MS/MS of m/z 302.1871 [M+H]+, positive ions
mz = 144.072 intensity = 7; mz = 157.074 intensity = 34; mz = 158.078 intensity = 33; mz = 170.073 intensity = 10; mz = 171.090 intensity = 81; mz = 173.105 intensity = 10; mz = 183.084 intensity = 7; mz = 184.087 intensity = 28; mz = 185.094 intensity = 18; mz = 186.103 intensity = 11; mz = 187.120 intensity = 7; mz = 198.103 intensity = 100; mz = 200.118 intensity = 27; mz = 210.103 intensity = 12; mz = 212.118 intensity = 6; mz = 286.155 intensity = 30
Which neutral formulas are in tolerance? C14H24FN3O3 (-1.1 ppm), C9H25ClFN7O (+1.7 ppm), C17H23N3O2 (+2.6 ppm), C12H23F4N3O (+7.0 ppm), C10H20FN9O (+7.8 ppm); 15 CHNOPSFCl formulas within 10 ppm
Elemental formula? C17H23N3O2
Groups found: methoxy, benzene ring, morpholine, pyrimidine
Chemical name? 4-[2-(methoxymethyl)morpholin-4-yl]-6-(propan-2-yl)quinazoline
Molecular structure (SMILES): c1cc2ncnc(N3CCOC(COC)C3)c2cc1C(C)C
Which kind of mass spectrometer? Bruker timsTOF Pro 2
Which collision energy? 60 eV
CCS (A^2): 171.3
